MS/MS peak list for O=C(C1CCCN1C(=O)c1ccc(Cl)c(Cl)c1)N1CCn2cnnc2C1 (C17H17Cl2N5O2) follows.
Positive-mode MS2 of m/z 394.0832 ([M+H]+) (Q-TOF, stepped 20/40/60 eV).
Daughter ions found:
mz	Int.	assignment
125.0830	2	C5H9N4+
144.9614	14	C6H3Cl2+
172.9567	100	C7H3Cl2O+
242.0141	31	C11H10Cl2NO+
270.0086	10	C12H10Cl2NO2+
394.0839	46	C17H18Cl2N5O2+
Ion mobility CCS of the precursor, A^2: 192.0
